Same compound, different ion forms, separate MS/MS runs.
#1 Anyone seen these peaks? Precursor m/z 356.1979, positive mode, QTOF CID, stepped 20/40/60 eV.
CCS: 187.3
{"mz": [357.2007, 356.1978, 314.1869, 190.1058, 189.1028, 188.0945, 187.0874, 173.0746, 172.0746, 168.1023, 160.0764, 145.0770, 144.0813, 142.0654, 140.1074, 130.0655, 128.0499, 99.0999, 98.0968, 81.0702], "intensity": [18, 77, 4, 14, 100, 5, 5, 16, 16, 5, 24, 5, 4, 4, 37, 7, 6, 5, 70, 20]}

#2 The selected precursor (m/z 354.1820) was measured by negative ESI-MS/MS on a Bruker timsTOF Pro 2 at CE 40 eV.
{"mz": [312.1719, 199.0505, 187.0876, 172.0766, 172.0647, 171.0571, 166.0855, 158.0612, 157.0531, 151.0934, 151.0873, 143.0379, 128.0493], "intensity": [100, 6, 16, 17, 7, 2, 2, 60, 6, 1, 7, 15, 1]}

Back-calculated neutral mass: 355.1906 from 356.1979 as [M+H]+, 355.1893 from 354.1820 as [M-H]-.
Question: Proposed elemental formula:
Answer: C20H25N3O3
Question: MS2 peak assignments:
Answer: from the [M+H]+ precursor, 189.1028 C11H13N2O+, 160.0764 C10H10NO+, 140.1074 C8H14NO+, 98.0968 C6H12N+, 81.0702 C6H9+
Question: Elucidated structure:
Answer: COc1cc(CNC(=O)C(NC(C)=O)C2CCCC2)c2ccccc2n1
